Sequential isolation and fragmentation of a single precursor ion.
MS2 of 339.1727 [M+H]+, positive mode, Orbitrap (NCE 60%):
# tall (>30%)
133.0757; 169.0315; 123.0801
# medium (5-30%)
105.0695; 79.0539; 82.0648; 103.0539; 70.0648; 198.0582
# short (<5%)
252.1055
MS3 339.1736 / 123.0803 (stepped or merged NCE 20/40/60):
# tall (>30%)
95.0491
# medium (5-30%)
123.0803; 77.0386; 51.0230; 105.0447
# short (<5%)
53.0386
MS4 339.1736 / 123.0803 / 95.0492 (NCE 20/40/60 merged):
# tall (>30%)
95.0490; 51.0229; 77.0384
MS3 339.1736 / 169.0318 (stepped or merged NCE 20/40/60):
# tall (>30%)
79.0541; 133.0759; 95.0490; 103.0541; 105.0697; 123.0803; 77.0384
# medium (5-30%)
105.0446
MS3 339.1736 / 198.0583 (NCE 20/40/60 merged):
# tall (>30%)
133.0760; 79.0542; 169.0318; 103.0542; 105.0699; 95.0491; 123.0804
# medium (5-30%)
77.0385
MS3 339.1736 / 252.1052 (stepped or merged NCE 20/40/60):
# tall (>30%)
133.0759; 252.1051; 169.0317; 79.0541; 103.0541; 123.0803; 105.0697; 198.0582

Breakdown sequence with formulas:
C17H27N2O3S+, minus C9H16N2O2S gives C8H11O+, minus C2H4 gives C6H7O+
C17H27N2O3S+, minus C9H18N2O gives C8H9O2S+
C17H27N2O3S+, minus C8H15NO gives C9H12NO2S+
C17H27N2O3S+, minus C4H9NO gives C13H18NO2S+
FORMULA	C17H26N2O3S
SMILES	c1(CC)ccc(S(=O)(=O)N2CCC(N3CCC(O)C3)CC2)cc1
